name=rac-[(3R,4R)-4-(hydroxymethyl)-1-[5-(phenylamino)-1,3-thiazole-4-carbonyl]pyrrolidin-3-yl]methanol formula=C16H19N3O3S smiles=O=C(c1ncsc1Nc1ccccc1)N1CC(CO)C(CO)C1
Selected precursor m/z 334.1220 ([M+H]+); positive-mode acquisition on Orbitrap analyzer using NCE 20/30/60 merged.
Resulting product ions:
69.070 2
96.081 10
114.034 9
114.091 3
120.044 10
132.102 100
141.045 2
142.029 2
169.040 19
187.050 25
203.027 73
334.122 24
